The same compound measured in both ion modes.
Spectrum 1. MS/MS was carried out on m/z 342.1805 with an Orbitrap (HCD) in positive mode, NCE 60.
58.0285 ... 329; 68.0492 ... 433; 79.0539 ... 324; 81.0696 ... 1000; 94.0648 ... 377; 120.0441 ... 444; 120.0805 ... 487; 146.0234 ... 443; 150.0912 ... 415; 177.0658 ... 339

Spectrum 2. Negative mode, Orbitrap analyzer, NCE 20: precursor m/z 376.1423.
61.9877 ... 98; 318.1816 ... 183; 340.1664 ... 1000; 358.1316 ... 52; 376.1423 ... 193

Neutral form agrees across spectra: 341.1732 from 342.1805 as [M+H]+; 341.1729 from 376.1423 as [M+Cl]-.
Composition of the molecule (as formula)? C19H23N3O3
What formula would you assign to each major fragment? from the [M+H]+ precursor, 146.0234 C8H4NO2+, 120.0805 C8H10N+, 120.0441 C7H6NO+, 81.0696 C6H9+, 68.0492 C4H6N+
Putative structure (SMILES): c1ccn(C2(CC(=O)Nc3cccc(C(=O)NC)c3)CCOCC2)c1
